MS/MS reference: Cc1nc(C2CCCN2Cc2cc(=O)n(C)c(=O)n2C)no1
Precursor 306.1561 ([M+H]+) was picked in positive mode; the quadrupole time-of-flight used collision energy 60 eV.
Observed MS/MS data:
TALL (30-100%) | 125.0713 [C6H9N2O+]
MEDIUM (5-30%) | 137.1076 106.0655 96.0443 [C5H6NO+] 84.0444
SHORT (0-5%) | 124.0777 [C7H10NO+] 108.0816 70.0651 [C4H8N+] 80.0497 [C5H6N+] 96.0808 109.0762 [C6H9N2+] 82.0650 [C5H8N+] 95.0606 [C5H7N2+] 79.0541 68.0496 [C4H6N+]
Ion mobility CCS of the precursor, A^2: 168.2
